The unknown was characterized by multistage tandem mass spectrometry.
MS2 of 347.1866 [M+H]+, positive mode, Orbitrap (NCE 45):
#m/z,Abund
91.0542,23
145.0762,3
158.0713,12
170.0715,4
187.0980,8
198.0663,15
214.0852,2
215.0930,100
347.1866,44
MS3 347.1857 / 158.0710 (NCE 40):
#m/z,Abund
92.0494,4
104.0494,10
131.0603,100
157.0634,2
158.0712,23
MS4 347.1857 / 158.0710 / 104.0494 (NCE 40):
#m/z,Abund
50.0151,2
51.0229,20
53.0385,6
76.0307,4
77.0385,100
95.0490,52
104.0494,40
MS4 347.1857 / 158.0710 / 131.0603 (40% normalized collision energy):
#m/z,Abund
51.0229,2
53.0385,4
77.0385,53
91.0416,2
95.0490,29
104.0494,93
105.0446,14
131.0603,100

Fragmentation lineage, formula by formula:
C21H23N4O+, minus C12H15NO gives C9H8N3+, minus C2H2N2 gives C7H6N+
C21H23N4O+, minus C12H15NO gives C9H8N3+, minus CHN gives C8H7N2+
{"formula": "C21H22N4O", "smiles": "N1(C(C)CCc2ccccc2)CC(O)=C(c2nc3ccccc3[nH]2)C1=N"}
